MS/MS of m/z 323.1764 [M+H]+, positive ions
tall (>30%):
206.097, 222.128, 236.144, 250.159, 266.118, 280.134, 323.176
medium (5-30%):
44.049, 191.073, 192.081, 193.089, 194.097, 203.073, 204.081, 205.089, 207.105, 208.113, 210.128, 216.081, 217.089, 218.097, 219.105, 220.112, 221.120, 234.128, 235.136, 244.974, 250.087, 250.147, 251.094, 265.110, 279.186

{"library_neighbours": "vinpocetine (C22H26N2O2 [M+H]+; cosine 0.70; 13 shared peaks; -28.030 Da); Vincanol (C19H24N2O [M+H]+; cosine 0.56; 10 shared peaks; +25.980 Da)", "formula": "C20H22N2O2", "fragments": "280.134 C18H18NO2+, 236.144 C17H18N+, 206.097 C15H12N+", "rdbe": "11", "name": "Apovincaminic acid", "smiles": "CCC12C=C(C(=O)O)n3c4c(c5ccccc53)CCN(CCC1)C42", "instrument": "Orbitrap ID-X, MSn scans merged into one pseudo-MS2", "collision_energy": "NCE 20/40/45/60 merged"}
